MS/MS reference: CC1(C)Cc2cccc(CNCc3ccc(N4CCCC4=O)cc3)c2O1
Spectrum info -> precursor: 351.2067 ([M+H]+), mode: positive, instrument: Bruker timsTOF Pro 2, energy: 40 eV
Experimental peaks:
| m/z | rel. int. | ion |
|---|---|---|
| 174.092 | 100 | C11H12NO+ |
| 161.096 | 27 | C11H13O+ |
| 119.050 | 10 | C8H7O+ |
| 106.066 | 8 | C7H8N+ |
| 131.086 | 5 | C10H11+ |
| 91.055 | 3 | C7H7+ |
CCS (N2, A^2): 193.4
